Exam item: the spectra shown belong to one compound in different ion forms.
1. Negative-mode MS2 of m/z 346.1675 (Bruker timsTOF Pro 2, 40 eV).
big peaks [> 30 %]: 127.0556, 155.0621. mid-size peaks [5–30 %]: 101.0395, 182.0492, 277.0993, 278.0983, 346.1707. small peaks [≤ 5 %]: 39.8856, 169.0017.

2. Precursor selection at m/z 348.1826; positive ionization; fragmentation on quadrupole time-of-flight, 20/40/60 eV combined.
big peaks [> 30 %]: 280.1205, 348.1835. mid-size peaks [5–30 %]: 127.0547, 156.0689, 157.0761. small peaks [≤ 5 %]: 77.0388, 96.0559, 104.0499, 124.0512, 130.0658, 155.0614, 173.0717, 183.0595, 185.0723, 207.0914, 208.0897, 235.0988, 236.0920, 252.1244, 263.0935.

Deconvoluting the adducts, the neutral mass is 347.1748 from 346.1675 as [M-H]-; 347.1753 from 348.1826 as [M+H]+.
Formula: C20H21N5O
Fragments: from the [M-H]- precursor, 277.0993 C15H11N5O-, 182.0492 C9H4N5-, 155.0621 C10H7N2-
Smiles: c1nn(C2CCCC2)c(C)c1NC(=O)c1cnnc(-c2ccccc2)c1
